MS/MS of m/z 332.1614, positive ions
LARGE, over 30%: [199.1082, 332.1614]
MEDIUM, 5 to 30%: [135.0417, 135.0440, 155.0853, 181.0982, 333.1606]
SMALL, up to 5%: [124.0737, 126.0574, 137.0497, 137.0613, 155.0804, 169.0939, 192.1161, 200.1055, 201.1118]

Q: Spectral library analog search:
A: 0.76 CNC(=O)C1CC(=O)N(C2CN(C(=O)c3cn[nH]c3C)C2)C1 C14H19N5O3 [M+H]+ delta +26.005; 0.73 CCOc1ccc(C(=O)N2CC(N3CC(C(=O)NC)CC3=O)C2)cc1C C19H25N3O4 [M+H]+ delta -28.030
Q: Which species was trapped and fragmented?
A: [M+H]+
Q: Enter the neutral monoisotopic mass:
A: 331.1532
Q: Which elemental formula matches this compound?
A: C17H21N3O4
Q: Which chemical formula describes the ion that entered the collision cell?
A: C17H22N3O4+
Q: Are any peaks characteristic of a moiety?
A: 135.0440 = methylenedioxybenzyl or methoxybenzoyl
Q: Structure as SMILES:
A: CNC(=O)C1CC(=O)N(C2CN(C(=O)c3ccc(OC)cc3)C2)C1
Q: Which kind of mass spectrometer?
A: Bruker timsTOF Pro 2
Q: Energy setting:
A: 20 eV
Q: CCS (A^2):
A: 173.3
